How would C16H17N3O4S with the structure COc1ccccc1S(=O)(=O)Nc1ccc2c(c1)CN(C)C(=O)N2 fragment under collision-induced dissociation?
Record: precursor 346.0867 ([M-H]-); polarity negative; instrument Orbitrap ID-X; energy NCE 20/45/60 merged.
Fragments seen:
- Big peaks: 346.0851 [C16H16N3O4S-]
- Mid-size peaks: 175.0745 [C9H9N3O-]; 176.0825 [C9H10N3O-]; 209.0712; 266.0924; 267.1002; 330.0539 [C15H12N3O4S-]
- Small peaks: 41.9981 [CNO-]; 148.0640 [C8H8N2O-]; 189.0538
